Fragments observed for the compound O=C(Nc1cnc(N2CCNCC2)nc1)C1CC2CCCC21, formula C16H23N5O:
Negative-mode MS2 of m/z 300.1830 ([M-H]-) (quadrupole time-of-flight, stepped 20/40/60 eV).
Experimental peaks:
108.0442 / 66 C6H6NO-
121.0515 / 34 C5H5N4-
134.0599 / 109
162.0553 / 41 C7H6N4O-
175.0628 / 55 C8H7N4O-
178.1097 / 299 C8H12N5-
187.0627 / 44 C9H7N4O-
232.1206 / 350 C11H14N5O-
300.1833 / 999 C16H22N5O-
Ion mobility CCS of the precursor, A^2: 183.6
